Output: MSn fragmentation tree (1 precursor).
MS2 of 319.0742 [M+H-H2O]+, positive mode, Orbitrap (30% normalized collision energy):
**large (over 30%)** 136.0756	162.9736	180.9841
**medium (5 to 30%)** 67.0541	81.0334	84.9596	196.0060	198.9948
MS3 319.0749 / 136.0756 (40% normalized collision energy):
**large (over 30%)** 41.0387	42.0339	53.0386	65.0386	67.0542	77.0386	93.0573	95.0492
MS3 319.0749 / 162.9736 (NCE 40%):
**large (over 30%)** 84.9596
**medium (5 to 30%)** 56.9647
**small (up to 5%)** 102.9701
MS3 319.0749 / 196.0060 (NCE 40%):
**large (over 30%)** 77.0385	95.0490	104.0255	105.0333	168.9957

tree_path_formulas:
C15H15N2O4S+, minus C7H5NO3S gives C8H10NO+
C15H15N2O4S+, minus C7H9NO gives C8H6NO3S+
Q: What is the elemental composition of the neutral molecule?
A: C15H16N2O5S
Q: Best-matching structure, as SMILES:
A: Cc1cc(C2CCCN2S(=O)(=O)c2ccccc2C(=O)O)on1
